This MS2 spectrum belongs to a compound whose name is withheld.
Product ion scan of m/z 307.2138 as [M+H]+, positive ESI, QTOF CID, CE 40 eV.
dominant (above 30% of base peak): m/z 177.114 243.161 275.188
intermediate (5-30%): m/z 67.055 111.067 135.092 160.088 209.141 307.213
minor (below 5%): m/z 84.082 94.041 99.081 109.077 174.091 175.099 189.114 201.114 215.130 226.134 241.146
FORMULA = C16H26N4O2
GROUPS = methoxy, aniline nitrogen, pyrimidine
SMILES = C1(OC)CCCC1Nc1ccnc(NC2CCCC2OC)n1
